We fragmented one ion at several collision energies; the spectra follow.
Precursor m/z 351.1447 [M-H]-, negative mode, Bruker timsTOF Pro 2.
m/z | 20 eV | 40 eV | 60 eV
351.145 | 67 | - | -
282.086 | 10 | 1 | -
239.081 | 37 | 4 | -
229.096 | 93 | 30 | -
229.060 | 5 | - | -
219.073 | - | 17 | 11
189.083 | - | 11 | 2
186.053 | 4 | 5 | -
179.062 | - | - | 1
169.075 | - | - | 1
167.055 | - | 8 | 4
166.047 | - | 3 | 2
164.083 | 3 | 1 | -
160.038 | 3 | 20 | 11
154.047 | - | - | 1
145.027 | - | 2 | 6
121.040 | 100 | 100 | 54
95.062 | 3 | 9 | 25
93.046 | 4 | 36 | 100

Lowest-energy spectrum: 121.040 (C6H5N2O-) on top. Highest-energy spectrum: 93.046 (C5H5N2-) on top.
Formula	C17H19F3N4O
Smiles	Cc1cc(CC(=O)N2CCN(c3ccc(C(F)(F)F)cc3)CC2)n[nH]1
